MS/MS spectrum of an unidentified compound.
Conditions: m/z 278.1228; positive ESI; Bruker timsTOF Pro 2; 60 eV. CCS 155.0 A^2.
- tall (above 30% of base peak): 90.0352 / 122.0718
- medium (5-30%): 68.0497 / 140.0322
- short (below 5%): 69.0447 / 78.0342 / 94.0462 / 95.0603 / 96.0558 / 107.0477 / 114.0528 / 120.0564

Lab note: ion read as [M+H]+, so M = 278.1228 - 1.0073 = 277.1155 Da.
16 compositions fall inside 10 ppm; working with C10H14F3N5O (+1.7 ppm; RDBE 5).
Explaining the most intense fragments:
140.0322 C4H5F3NO+, loss of C6H10N4
122.0718 C6H8N3+, loss of C4H7F3N2O
95.0603 C5H7N2+, loss of C5H8F3N3O
78.0342 C5H4N+, loss of C5H11F3N4O
68.0497 C4H6N+, loss of C6H9F3N4O
Confirmed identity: 3-methyl-1-{5H,6H,7H,8H-[1,2,4]triazolo[1,5-a]pyridin-8-yl}-3-(2,2,2-trifluoroethyl)urea, C10H14F3N5O, CN(CC(F)(F)F)C(=O)NC1CCCn2ncnc21
